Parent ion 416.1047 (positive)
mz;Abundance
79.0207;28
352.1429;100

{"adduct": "[M+Na]+", "neutral_mass": "393.1159", "formula": "C18H20FN3O4S", "smiles": "CCOc1ccccc1C(=O)NCCN1c2cc(F)ccc2N(C)S1(=O)=O", "instrument": "Orbitrap ID-X", "collision_energy": "NCE 30"}
